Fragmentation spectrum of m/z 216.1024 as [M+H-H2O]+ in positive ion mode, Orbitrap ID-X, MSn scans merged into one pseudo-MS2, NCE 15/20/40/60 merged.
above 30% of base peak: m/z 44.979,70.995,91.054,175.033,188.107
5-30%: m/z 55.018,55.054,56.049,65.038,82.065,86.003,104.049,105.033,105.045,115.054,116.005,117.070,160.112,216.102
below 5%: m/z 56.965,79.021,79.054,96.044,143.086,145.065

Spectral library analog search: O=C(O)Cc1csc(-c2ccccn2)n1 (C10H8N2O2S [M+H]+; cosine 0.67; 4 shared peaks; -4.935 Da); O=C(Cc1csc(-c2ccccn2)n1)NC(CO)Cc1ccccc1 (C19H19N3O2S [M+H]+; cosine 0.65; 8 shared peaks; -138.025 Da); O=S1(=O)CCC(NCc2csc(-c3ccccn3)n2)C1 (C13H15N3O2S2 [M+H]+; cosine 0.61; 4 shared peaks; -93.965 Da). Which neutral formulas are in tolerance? C6H15N7OS (-0.8 ppm), C13H15NO3 (+2.1 ppm), C10H16FNO4 (-2.8 ppm), C11H17F2NS (+3.1 ppm). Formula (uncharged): C13H15NO3. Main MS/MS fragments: 188.107 C12H14NO+, 160.112 C11H14N+, 117.070 C9H9+, 115.054 C9H7+, 104.049 C7H6N+, 91.054 C7H7+, 82.065 C5H8N+, 55.054 C4H7+. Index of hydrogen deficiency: 7. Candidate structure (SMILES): O=C(O)C(c1ccccc1)N1CCCCC1=O. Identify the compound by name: 2-(2-oxopiperidin-1-yl)-2-phenylacetic acid.
